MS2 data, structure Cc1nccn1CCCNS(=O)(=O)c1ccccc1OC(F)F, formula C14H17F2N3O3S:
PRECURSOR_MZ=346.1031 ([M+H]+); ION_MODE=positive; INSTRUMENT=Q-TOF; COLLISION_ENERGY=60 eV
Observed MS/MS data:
75.023|165;81.045|124;82.053|248;83.029|114;83.061|332;92.026|123;95.030|999;96.069|83;106.041|71;109.077|129;110.084|72;111.025|187;115.036|108;140.028|133;158.992|76;206.992|94
CCS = 170.6
